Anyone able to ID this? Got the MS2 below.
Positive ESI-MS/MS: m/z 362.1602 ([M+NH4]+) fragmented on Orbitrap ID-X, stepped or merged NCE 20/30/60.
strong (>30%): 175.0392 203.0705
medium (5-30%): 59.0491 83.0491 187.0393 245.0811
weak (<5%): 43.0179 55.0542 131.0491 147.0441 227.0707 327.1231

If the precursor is [M+NH4]+, then M = 362.1602 - 18.0338 = 344.1264 Da.
Tolerance 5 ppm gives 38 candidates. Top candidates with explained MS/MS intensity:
C10H22FN4O6P +0.8 ppm, 74%
C19H20O6 +1.1 ppm, 98%
C9H18F2N6O6 +2.3 ppm, 90%
C11H23F2N4O2PS +4.7 ppm, 90%
Result: C19H20O6 explains the most MS/MS signal at +1.1 ppm, RDBE 10.
Top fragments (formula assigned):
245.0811 C14H13O4+, loss of C5H11NO2
203.0705 C12H11O3+, loss of C7H13NO3
187.0393 C11H7O3+, loss of C8H17NO3
175.0392 C10H7O3+, loss of C9H17NO3
83.0491 C5H7O+, loss of C14H17NO5
59.0491 C3H7O+, loss of C16H17NO5
55.0542 C4H7+, loss of C15H17NO6
Substructure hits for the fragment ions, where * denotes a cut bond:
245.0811 *C1c2c(ccc3ccc(=O)oc23)OC(C)(C)C1O
203.0705 *c1c(OC(*)(C)C)ccc2ccc(=O)oc12
83.0491 *C(=O)C(C)=CC
59.0491 *OC(*)(C)C
The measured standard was Qianhucoumarin A (C19H20O6), SMILES CC=C(C)C(=O)OC1c2c(ccc3ccc(=O)oc23)OC(C)(C)C1O.
Chemical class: Phenylpropanoids and polyketides > Coumarins and derivatives > Pyranocoumarins
Occurs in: Peucedanum japonicum
